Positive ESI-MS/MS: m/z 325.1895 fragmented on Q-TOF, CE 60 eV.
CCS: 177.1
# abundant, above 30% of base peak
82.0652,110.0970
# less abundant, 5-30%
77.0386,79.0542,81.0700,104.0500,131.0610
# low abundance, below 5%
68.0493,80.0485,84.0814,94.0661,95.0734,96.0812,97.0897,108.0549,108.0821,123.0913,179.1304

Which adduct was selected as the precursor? [M+H]+. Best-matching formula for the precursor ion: C16H21N8+. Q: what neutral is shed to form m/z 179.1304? C7H6N4. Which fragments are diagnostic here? 84.0814 = tetrahydropyridinium (piperidine type), 77.0386 = phenyl. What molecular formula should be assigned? C16H20N8. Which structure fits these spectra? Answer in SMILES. c1ccc(-n2nnnc2CN2CCCCC2Cn2cncn2)cc1.
